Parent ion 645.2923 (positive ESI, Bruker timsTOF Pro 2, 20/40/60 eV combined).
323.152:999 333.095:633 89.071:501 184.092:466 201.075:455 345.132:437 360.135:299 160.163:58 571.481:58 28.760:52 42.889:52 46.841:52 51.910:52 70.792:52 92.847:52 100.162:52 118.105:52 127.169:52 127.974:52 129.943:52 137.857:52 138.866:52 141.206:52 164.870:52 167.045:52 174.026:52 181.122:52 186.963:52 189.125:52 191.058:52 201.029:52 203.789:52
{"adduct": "[2M+H]+", "formula": "C18H18N4O2", "precursor_ion": "C36H37N8O4+", "fragments": "323.152 C18H19N4O2+, 201.075 C10H9N4O+", "rdbe": "12", "smiles": "CCOc1cccc(C(=O)Nc2cccc(-c3ncn(C)n3)c2)c1", "name": "3-ethoxy-N-[3-(1-methyl-1H-1,2,4-triazol-3-yl)phenyl]benzamide"}
